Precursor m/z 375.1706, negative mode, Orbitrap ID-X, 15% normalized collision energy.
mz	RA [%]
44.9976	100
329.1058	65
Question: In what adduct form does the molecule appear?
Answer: [M+Cl]-
Question: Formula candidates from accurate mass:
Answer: C18H24N6O (+0.1 ppm), C16H33ClO5 (-1.3 ppm), C17H28N2O5 (+4.0 ppm); 18 CHNOPSFCl formulas within 5 ppm
Question: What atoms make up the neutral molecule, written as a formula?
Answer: C18H24N6O
Question: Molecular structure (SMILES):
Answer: Cc1cccc(NC(=O)N2CCN(c3cnnc(N(C)C)c3)CC2)c1
